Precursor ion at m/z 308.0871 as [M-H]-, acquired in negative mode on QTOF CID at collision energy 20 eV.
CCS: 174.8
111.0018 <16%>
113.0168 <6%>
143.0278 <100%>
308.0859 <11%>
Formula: C14H16FN3O2S
Fragments: 143.0278 C5H7N2OS-, 113.0168 C4H5N2S-, 111.0018 C4H3N2S-
Groups: methoxy, urea, benzene ring, thiazole, aryl fluoride
Smiles: COCc1csc(NC(=O)NCCc2ccccc2F)n1
